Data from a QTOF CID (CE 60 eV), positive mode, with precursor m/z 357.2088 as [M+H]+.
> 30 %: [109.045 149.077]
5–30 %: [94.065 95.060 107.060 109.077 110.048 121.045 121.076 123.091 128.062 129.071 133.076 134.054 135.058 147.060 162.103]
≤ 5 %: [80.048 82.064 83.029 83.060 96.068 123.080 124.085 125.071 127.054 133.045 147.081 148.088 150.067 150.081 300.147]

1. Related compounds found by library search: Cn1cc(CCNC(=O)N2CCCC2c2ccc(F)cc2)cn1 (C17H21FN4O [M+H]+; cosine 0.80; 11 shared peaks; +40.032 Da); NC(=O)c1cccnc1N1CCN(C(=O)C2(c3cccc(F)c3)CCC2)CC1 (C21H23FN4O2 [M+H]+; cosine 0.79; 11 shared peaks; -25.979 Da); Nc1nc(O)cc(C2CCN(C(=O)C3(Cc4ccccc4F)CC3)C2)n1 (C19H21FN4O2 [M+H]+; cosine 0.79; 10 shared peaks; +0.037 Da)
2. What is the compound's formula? C20H25FN4O
3. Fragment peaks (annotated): 162.103 C9H12N3+, 149.077 C10H10F+, 109.045 C7H6F+
4. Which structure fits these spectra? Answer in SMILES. CN1CC(NC(=O)C2(Cc3ccccc3F)CC2)C(c2cncn2C)C1
